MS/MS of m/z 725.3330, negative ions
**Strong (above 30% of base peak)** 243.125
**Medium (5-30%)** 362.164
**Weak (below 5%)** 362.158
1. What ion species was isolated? [2M-H]-
2. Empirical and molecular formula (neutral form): C20H21N5O2
3. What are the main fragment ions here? 362.164 C20H20N5O2-; 243.125 C13H15N4O-
4. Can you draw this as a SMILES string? O=C(Nc1ccc2[nH]ncc2c1)C1CCCN(C(=O)Nc2ccccc2)C1
5. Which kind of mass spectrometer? Bruker timsTOF Pro 2
6. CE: 40 eV
7. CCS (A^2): 265.0
